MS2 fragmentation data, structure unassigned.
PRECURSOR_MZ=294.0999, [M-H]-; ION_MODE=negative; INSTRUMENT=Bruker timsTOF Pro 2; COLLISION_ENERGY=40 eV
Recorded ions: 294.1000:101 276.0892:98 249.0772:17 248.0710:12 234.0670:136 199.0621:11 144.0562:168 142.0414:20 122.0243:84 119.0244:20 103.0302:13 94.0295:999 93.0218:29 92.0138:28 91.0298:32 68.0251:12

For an [M-H]- ion, the uncharged species has mass 294.0999 + 1.0073 = 295.1072 Da.
Searched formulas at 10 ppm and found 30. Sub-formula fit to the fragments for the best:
C7H15ClFN9O -0.1 ppm, 98%
C15H13N5O2 +0.9 ppm, 100%
C12H14FN5O3 -3.0 ppm, 100%
C13H18N3O3P -4.7 ppm, 100%
Coverage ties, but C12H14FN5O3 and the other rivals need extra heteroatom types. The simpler C15H13N5O2 is right (+0.9 ppm; RDBE 12).
Assigned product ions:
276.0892 C15H10N5O-, loss of water (H2O)
144.0562 C8H6N3-, loss of C7H6N2O2
122.0243 C6H4NO2-, loss of C9H8N4
94.0295 C5H4NO-, loss of C10H8N4O
91.0298 C5H3N2-, loss of C10H9N3O2
Fragment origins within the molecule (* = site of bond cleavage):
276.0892 *c1ncccc1C(=O)NCc1ccc(-n2cncn2)cc1
144.0562 *c1ccc(-n2cncn2)cc1
122.0243 *C(=O)c1cccnc1O
94.0295 *c1cccnc1O
Conclusion: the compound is O=C(NCc1ccc(-n2cncn2)cc1)c1cccnc1O, formula C15H13N5O2.
